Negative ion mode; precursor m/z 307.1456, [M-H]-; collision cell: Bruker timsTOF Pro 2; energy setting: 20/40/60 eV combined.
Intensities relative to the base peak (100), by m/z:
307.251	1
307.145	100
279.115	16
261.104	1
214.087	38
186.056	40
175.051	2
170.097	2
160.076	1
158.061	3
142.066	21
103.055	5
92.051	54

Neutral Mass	308.1525
Neutral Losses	C2H4 (ethylene) to 279.115
Formula	C19H20N2O2
Groups	amide; benzene ring
Smiles	O=C(CNC(=O)c1ccc(C2CCC2)cc1)Nc1ccccc1
Name	2-[(4-cyclobutylphenyl)formamido]-N-phenylacetamide
